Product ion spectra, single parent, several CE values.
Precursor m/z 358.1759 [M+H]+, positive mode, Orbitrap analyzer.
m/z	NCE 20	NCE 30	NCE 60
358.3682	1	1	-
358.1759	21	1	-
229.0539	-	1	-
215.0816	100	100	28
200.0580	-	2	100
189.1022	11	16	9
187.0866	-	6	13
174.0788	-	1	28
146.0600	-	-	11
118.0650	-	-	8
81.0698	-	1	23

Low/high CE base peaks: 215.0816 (C12H11N2O2+) / 200.0580 (C11H8N2O2+).
{"fragments": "215.0816 C12H11N2O2+, 200.0580 C11H8N2O2+, 189.1022 C11H13N2O+, 187.0866 C11H11N2O+, 174.0788 C10H10N2O+, 81.0698 C6H9+", "formula": "C19H23N3O4", "smiles": "C1CC(NC(=O)c2cn(C)nc2-c2ccccc2OC)CCC1C(=O)O"}
